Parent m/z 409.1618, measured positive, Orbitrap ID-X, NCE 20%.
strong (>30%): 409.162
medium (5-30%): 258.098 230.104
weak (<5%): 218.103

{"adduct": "[M+H]+", "formula": "C20H20N6O4", "smiles": "C(=O)(OC)c1ccc(NC(=O)Cn2cnc3nc(N4CCCC4)ncc3c2=O)cc1"}
